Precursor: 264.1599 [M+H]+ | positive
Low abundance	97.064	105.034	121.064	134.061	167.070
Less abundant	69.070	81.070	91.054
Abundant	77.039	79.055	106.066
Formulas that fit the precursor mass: C15H21NO3 (+1.8 ppm), C13H23F2NS (+2.6 ppm), C10H22ClN5O (+5.1 ppm), C13H18FN5 (-7.6 ppm); 8 CHNOPSFCl formulas within 10 ppm
Candidate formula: C15H21NO3
Main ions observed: 106.066 C7H8N+, 79.055 C6H7+, 77.039 C6H5+
Detected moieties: amide; methoxy; benzene ring
What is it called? 2-methoxy-N-(4-methyloxan-4-yl)-2-phenylacetamide
Inferred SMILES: COC(C(=O)NC1(C)CCOCC1)c1ccccc1
Which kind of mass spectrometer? Bruker timsTOF Pro 2
Collision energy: 60 eV
CCS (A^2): 159.6
